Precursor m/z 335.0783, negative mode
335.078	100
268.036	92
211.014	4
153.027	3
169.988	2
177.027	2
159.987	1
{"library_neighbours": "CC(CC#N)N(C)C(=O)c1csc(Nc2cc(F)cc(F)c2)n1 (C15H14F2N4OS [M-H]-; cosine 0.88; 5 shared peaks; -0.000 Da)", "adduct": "[M-H]-", "candidate_formulas": "C15H14F2N4OS (-0.2 ppm), C10H9F5N8 (-4.3 ppm), C18H8N8 (-4.8 ppm); 50 CHNOPSFCl formulas within 5 ppm", "formula": "C15H14F2N4OS", "smiles": "C(C(C)C#N)N(C)C(=O)c1csc(Nc2cc(F)cc(F)c2)n1", "instrument": "Orbitrap ID-X", "collision_energy": "20% (normalized)"}
